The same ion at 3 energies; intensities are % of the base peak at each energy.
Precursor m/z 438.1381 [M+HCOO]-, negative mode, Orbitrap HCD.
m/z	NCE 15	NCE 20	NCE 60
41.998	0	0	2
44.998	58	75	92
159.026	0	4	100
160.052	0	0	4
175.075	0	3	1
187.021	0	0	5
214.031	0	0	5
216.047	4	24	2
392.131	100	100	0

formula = C23H23NO3S
smiles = COc1ccc2c(c1)CCCC2(O)CNC(=O)c1ccc(-c2ccsc2)cc1
